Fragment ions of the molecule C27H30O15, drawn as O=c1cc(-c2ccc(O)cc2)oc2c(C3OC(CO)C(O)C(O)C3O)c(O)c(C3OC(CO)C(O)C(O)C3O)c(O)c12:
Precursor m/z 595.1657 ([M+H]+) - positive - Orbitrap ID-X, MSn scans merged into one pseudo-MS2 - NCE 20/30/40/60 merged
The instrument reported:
mz = [121.0283,294.0527,295.0605,307.0606,321.0760,325.0709,337.0709,351.0864,355.0813,379.0818,409.0926,421.0926,427.1029,439.1031,457.1132,475.1236]
I = [33,26,86,46,40,100,37,25,37,64,42,31,37,28,94,23]
